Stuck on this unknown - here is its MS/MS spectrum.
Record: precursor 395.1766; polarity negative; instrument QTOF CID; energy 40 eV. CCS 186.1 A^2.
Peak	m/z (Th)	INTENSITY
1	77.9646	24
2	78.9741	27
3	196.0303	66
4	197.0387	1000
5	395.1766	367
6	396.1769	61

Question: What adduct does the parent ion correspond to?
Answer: [M-H]-
Question: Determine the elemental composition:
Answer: C18H28N4O4S
Question: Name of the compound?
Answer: 1-{2-[(3R,5S)-4-(2-hydroxyethyl)-3,5-dimethylpiperazin-1-yl]acetyl}-2,3-dihydro-1H-indole-5-sulfonamide
Question: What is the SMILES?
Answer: c1(S(N)(=O)=O)ccc2c(c1)CCN2C(=O)CN1CC(C)N(CCO)C(C)C1
